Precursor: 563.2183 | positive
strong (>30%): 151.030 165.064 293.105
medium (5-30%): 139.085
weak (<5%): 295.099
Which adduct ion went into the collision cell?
[2M+Na]+
Neutral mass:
270.1150
What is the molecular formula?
C11H18N4O2S
Main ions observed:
165.064 C6H10N2NaO2+; 151.030 C5H8N2NaS+
Top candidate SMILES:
Cc1nc(NC(=O)NCC(C)(C)C(N)=O)sc1C
MS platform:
Bruker timsTOF Pro 2
CE:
40 eV
CCS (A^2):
245.2
